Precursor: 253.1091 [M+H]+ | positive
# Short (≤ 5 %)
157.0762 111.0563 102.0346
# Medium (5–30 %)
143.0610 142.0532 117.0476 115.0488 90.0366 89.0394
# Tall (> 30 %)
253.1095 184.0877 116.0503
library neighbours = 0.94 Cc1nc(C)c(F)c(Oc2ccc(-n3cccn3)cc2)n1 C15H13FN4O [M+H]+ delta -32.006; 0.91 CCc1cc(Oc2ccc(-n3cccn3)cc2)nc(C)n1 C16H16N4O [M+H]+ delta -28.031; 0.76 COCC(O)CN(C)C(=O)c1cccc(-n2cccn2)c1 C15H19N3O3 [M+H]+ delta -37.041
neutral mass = 252.1011
formula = C14H12N4O
fragments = 143.0610 C9H7N2+; 142.0532 C9H6N2+
rdbe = 11
groups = benzene ring, pyrazole, pyrimidine
smiles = c1(Oc2ccnc(C)n2)ccc(-n2cccn2)cc1
instrument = Bruker timsTOF Pro 2
collision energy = 20/40/60 eV combined
ccs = 164.1
